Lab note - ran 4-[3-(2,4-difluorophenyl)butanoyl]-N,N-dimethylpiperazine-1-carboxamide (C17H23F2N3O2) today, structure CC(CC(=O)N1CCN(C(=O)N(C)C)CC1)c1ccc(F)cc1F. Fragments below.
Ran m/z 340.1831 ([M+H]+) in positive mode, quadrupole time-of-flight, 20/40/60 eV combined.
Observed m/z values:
TALL: 158.129 [C7H16N3O+], 141.052 [C8H7F2+], 113.071 [C5H9N2O+]
MEDIUM: 121.045 [C8H6F+], 72.045 [C3H6NO+], 340.184 [C17H24F2N3O2+], 101.039 [C8H5+], 295.126 [C15H17F2N2O2+]
SHORT: 127.036 [C7H5F2+], 85.076 [C4H9N2+]
